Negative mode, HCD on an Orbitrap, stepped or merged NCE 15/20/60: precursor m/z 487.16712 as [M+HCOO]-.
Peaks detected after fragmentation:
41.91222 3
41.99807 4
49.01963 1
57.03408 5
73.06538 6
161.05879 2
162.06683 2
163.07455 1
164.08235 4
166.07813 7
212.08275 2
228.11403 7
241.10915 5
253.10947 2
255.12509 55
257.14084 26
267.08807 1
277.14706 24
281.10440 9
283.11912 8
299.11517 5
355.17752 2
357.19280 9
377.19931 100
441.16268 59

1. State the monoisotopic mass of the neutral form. 442.1686
2. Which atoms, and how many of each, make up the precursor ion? C20H28FN4O7S-
3. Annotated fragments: 441.16268 C19H26FN4O5S-, 377.19931 C19H26FN4O3-, 357.19280 C19H25N4O3-, 277.14706 C14H18FN4O-, 257.14084 C14H17N4O-, 255.12509 C14H15N4O-, 228.11403 C13H14N3O-, 166.07813 C8H9FN3-
4. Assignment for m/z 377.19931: C19H26FN4O3-
5. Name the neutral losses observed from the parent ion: CH2O2 (formic acid from the adduct) to 441.16268
6. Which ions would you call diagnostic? 41.99807 = cyanate
7. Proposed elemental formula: C19H27FN4O5S
8. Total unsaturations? 8
9. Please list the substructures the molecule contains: amide; aniline nitrogen; sulfonamide; carbamate; benzene ring; piperidine; aryl fluoride
10. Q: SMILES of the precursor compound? CN1c2cc(F)c(NC(=O)C3CCCN(C(=O)OC(C)(C)C)C3)cc2N(C)S1(=O)=O
